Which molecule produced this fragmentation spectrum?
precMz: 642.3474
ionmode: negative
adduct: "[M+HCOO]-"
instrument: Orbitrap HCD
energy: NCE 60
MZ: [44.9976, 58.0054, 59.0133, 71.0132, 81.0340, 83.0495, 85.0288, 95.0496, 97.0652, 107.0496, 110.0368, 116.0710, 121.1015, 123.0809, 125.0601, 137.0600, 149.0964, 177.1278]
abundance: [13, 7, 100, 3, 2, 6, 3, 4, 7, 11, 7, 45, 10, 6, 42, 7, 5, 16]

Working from [M+HCOO]-: M = 642.3474 - 44.9982 = 597.3492 Da.
Accurate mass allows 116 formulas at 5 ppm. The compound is C31H51NO10 (-3.5 ppm, 7 rings plus double bonds).
Here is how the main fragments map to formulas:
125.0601 C7H9O2-, loss of C25H43NO10
116.0710 C5H10NO2-, loss of C27H42O10
110.0368 C6H6O2-, loss of C26H46NO10
97.0652 C6H9O-, loss of C26H43NO11
59.0133 C2H3O2-, loss of C30H49NO10; acetate or sugar cross-ring ion
58.0054 C2H2O2-, loss of C30H50NO10
44.9976 CHO2-, loss of C31H51NO10
Identified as Mycaminosyltylonolide (C31H51NO10); SMILES: CCC1OC(=O)CC(O)C(C)C(OC2OC(C)C(O)C(N(C)C)C2O)C(CC=O)CC(C)C(=O)C=CC(C)=CC1CO
